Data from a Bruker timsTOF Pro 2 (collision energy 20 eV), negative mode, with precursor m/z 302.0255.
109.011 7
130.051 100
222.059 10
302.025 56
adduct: [M-H]-
neutral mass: 303.0332
formula: C12H14ClNO4S
fragments: 222.059 C11H12NO2S-; 130.051 C5H8NO3-; 109.011 C6H5S-
groups: carboxylic acid, amide, morpholine, thiophene, aryl chloride
smiles: O=C(O)C1CN(C(=O)CCc2ccc(Cl)s2)CCO1
